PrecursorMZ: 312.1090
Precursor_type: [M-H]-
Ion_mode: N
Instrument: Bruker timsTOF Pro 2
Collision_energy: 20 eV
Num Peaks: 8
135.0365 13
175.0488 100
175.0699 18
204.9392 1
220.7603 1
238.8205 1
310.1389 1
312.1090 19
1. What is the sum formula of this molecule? C13H14F3N5O
2. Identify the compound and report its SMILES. Cc1cc(NC(=O)NCCc2cn[nH]c2)cnc1C(F)(F)F
3. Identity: 1-[5-methyl-6-(trifluoromethyl)pyridin-3-yl]-3-[2-(1H-pyrazol-4-yl)ethyl]urea
